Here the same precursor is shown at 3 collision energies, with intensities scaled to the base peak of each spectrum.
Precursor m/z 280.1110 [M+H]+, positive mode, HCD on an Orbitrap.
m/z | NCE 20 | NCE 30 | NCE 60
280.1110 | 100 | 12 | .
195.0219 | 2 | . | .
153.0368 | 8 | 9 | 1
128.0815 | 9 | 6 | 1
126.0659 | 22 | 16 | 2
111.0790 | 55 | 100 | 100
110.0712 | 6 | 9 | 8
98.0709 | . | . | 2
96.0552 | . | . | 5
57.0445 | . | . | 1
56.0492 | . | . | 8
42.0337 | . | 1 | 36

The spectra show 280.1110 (C13H18N3O2S+) as the strongest signal at low energy, with 111.0790 (C5H9N3+) taking its place at high energy.
MS2 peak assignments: 111.0790 C5H9N3+. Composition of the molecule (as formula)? C13H17N3O2S. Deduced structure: Cc1ccc(S(=O)(=O)Cc2nnc(C)n2C)cc1C. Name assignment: 3-[(3,4-dimethylbenzenesulfonyl)methyl]-4,5-dimethyl-4H-1,2,4-triazole.
